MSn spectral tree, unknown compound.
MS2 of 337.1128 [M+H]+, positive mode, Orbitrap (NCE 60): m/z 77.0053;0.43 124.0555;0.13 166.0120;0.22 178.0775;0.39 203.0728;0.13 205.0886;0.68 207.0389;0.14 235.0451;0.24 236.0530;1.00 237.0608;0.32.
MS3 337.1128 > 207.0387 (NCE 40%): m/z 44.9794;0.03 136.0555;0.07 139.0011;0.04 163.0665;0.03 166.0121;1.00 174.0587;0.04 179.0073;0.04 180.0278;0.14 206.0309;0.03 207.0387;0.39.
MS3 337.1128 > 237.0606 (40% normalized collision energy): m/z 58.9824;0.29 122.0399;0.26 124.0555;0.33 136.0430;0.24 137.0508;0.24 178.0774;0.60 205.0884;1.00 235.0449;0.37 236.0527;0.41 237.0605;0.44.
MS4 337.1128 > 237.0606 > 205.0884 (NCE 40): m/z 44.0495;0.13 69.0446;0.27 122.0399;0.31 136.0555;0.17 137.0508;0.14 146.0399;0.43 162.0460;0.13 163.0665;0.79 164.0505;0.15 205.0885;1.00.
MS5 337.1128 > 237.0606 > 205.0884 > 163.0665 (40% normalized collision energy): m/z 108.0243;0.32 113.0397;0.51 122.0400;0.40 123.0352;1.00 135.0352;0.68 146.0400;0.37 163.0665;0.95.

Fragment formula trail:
C15H18FN4O2S+ -(C5H8O2)-> C10H10FN4S+ -(S)-> C10H10FN4+ -(CH2N2)-> C9H8FN2+
1. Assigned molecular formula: C15H17FN4O2S
2. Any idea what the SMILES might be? CCOC(=O)C(C)Sc1nnc2n1CCN2c1ccc(F)cc1
